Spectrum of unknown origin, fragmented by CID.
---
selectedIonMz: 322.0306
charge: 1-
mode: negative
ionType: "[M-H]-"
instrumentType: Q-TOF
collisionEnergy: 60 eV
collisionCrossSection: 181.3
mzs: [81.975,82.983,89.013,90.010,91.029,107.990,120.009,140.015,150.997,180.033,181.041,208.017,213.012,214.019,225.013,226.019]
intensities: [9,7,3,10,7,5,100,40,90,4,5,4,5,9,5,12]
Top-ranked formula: C13H10FN3O4S. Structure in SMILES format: O=C(Nc1nc2c(s1)COCC2)c1ccc([N+](=O)[O-])cc1F. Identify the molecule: 2-fluoro-4-nitro-N-{4H,6H,7H-pyrano[4,3-d][1,3]thiazol-2-yl}benzamide.
